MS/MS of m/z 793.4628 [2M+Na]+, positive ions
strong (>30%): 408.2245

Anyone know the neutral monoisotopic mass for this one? 385.2365. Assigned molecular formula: C22H31N3O3. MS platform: Bruker timsTOF Pro 2. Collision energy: 40 eV. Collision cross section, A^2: 286.4.
